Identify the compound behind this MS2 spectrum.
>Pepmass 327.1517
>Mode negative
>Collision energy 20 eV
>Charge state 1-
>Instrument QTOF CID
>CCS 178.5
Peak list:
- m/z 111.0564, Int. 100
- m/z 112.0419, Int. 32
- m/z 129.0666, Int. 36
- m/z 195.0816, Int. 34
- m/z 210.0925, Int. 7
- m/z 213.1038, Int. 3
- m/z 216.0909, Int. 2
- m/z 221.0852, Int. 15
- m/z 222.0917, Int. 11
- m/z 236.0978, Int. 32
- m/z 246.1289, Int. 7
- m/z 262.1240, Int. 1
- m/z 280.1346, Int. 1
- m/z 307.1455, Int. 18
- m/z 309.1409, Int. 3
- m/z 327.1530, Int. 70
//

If [M-H]- is correct, the neutral compound is 327.1517 + 1.0073 = 328.1590 Da.
Within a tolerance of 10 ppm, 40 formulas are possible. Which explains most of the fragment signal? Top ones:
C10H23F2N6O2P +0.5 ppm, 91%
C19H21FN2O2 +0.8 ppm, 100%
C9H19F3N8O2 +2.0 ppm, 100%
C11H25FN4O4S +2.8 ppm, 100%
C9H22F2N8OS -4.7 ppm, 100%
Explained-intensity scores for C19H21FN2O2 and C9H19F3N8O2 are indistinguishable; the molecular formula is C19H21FN2O2 (+0.8 ppm, RDBE 10).
Which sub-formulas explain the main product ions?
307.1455 C19H19N2O2-, loss of hydrogen fluoride (FH)
236.0978 C12H13FN2O2-, loss of C7H7
222.0917 C15H12NO-, loss of C4H8FNO
221.0852 C15H11NO-, loss of C4H9FNO
129.0666 C5H9N2O2-, loss of C14H11F
112.0419 C5H6NO2-, loss of C14H14FN
111.0564 C5H7N2O-, loss of C14H13FO
Likely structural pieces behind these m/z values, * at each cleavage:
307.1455 *c1ccccc1C(Cc1ccccc1)NC(=O)C(C)CC(N)=O
236.0978 *C(NC(=O)C(C)CC(N)=O)c1ccccc1F
222.0917 *C(=O)NC(Cc1ccccc1)c1ccccc1*
221.0852 *C(=O)NC(Cc1ccccc1)c1ccccc1*
On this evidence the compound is N-[1-(2-fluorophenyl)-2-phenylethyl]-2-methylbutanediamide (C19H21FN2O2), SMILES CC(CC(N)=O)C(=O)NC(Cc1ccccc1)c1ccccc1F.
